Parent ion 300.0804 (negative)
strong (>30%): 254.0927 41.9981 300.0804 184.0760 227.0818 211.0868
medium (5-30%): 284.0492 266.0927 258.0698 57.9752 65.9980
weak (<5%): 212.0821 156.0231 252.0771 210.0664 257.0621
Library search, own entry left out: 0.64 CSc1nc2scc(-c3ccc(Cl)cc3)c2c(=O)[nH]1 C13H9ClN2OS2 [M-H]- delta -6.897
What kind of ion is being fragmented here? [M-H]-
MolecularFormula: C15H15N3O2S
Anyone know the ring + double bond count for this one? 10
Putative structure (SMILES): CSc1nc(=O)c2c([nH]1)NC(=O)CC2c1ccc(C)cc1
MS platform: Orbitrap ID-X
Energy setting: NCE 45%
